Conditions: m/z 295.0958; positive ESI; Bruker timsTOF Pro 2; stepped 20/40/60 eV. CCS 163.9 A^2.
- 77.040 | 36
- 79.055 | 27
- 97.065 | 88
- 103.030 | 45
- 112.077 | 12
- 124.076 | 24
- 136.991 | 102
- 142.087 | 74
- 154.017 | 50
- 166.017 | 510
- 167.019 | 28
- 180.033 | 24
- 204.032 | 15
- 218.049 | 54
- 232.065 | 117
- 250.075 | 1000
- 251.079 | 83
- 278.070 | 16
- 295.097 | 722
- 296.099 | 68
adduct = [M+H]+
formula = C13H15ClN4O2
fragments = 250.075 C12H13ClN3O+, 232.065 C12H11ClN3+, 166.017 C7H5ClN3+
neutral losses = CH3NO (formamide (or NH3 + CO)) to 250.075
smiles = N#Cc1cnc(N2CCC(C(O)C(N)=O)CC2)c(Cl)c1
